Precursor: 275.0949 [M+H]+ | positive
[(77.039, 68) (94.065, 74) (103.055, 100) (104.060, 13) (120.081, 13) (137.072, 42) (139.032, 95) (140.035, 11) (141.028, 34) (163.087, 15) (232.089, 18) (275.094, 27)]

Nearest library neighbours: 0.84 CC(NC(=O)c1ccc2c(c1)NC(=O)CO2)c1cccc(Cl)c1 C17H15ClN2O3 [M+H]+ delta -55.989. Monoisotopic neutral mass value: 274.0873. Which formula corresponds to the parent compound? C15H15ClN2O. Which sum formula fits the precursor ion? C15H16ClN2O+. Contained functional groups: amide, aniline nitrogen, benzene ring, aryl chloride. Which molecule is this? 3-{[1-(2-chlorophenyl)ethyl]amino}benzamide. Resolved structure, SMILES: C(N)(=O)c1cccc(NC(C)c2ccccc2Cl)c1. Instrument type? Bruker timsTOF Pro 2. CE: 20/40/60 eV combined. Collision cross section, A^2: 160.8.
